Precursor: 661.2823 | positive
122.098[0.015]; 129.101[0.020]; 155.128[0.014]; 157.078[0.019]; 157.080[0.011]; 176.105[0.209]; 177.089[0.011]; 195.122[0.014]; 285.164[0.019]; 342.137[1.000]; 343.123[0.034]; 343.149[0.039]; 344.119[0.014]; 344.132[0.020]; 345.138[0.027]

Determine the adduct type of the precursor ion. [2M+Na]+. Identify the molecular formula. C15H21N5OS. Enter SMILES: Cn1ncc2c(SCCC(=O)NC3CCCCC3)ncnc21. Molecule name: N-cyclohexyl-3-({1-methyl-1H-pyrazolo[3,4-d]pyrimidin-4-yl}sulfanyl)propanamide. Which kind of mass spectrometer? Bruker timsTOF Pro 2. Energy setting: 60 eV. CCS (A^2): 252.2.
